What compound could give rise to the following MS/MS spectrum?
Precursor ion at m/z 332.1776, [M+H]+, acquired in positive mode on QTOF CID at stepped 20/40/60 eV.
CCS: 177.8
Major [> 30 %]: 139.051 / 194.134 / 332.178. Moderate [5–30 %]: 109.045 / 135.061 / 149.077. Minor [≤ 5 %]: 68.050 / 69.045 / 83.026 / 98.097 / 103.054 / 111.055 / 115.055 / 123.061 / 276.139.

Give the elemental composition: C18H22FN3O2. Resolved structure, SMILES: Cc1noc(CCC(=O)N2CCCC(c3ccc(F)cc3)CC2)n1.
